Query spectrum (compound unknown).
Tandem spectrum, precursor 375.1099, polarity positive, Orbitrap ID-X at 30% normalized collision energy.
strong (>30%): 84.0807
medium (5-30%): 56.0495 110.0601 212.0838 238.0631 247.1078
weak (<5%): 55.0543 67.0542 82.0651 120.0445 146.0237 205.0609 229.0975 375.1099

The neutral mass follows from [M+H]+ as 375.1099 - 1.0073 = 374.1026 Da.
Accurate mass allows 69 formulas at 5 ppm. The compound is C19H19ClN2O4 (-1.9 ppm, 11 rings plus double bonds).
The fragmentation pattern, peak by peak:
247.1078 C13H15N2O3+, loss of C6H5ClO
238.0631 C12H13ClNO2+, loss of C7H7NO2
229.0975 C13H13N2O2+, loss of C6H7ClO2
212.0838 C11H15ClNO+, loss of C8H5NO3
110.0601 C6H8NO+, loss of C13H12ClNO3
84.0807 C5H10N+, loss of C14H10ClNO4; tetrahydropyridinium (piperidine type)
56.0495 C3H6N+, loss of C16H14ClNO4
For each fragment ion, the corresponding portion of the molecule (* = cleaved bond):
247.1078 *C1CCN(C(=O)Nc2cccc(C(=O)O)c2)CC1
238.0631 *C(=O)N1CCC(Oc2ccccc2Cl)CC1
229.0975 *C(=O)c1cccc(NC(=O)N2CCC(*)CC2)c1
212.0838 *N1CCC(Oc2ccccc2Cl)CC1
The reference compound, C1CN(C(=O)Nc2cccc(C(=O)O)c2)CCC1Oc1ccccc1Cl, has the formula C19H19ClN2O4.
